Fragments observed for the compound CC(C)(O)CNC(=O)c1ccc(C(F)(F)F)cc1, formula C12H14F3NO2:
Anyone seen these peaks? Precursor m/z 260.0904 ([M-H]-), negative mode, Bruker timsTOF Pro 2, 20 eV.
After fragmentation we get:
strong (>30%): 260.091 [C12H13F3NO2-] 145.027 [C7H4F3-] 202.049 [C9H7F3NO-]
medium (5-30%): 174.054 [C8H7F3N-] 244.060 [C11H9F3NO2-] 188.033 [C8H5F3NO-]
weak (<5%): 182.043
Ion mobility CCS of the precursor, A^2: 154.8
